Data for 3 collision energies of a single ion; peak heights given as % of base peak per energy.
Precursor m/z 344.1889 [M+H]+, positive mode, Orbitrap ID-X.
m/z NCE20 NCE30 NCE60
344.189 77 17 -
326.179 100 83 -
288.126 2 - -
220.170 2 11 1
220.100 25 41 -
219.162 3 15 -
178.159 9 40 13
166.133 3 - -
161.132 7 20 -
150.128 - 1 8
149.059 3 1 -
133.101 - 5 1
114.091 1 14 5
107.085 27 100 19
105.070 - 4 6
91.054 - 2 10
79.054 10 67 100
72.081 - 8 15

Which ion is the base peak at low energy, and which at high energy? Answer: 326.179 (C17H28NO3S+) and 79.054 (C6H7+), respectively.
FRAGMENTS: 326.179 C17H28NO3S+; 220.170 C14H22NO+; 220.100 C9H18NO3S+; 219.162 C14H21NO+; 178.159 C12H20N+; 161.132 C12H17+; 114.091 C6H12NO+; 107.085 C8H11+
FORMULA: C17H29NO4S
SMILES: CC(C)S(=O)(=O)CC(=O)N1CC(C)(C)OC2(CC3CCC2C3)C1
